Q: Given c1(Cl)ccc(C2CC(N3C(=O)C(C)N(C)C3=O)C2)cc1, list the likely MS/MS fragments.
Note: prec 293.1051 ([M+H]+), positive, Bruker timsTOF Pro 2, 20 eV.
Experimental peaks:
101.0711;3.6 <C4H9N2O+>
125.0159;3.3 <C7H6Cl+>
129.0666;100.0 <C5H9N2O2+>
130.0754;22.2
165.0469;90.9 <C10H10Cl+>
293.1054;13.4 <C15H18ClN2O2+>
